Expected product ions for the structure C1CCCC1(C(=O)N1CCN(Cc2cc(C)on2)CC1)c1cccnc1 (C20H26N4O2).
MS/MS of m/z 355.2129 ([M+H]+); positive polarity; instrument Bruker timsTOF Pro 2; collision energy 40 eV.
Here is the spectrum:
s (above 30% of base peak): m/z 146.0969 [C10H12N+]
m (5-30%): m/z 92.0499 [C6H6N+] 118.0655 [C8H8N+]
w (below 5%): m/z 99.0921 [C5H11N2+] 182.1294 [C9H16N3O+] 272.1763 [C16H22N3O+]
Collision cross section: 181.3
